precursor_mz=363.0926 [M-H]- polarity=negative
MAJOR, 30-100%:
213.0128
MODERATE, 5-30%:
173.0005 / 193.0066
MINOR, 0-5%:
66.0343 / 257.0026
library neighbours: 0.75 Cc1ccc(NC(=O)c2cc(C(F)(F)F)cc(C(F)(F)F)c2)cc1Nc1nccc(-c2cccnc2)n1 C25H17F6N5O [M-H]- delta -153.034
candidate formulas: C11H24Cl2FN4O2P (+0.2 ppm), C15H19ClF2N2O4 (-0.7 ppm), C19H22ClO3P (+1.0 ppm), C16H14F6N2O (-3.2 ppm); 64 CHNOPSFCl formulas within 5 ppm
formula: C16H14F6N2O
groups: amide, benzene ring, trifluoromethyl
smiles: O=C(NCCCn1cccc1)c1cc(C(F)(F)F)cc(C(F)(F)F)c1
instrument: Orbitrap ID-X
collision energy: NCE 60
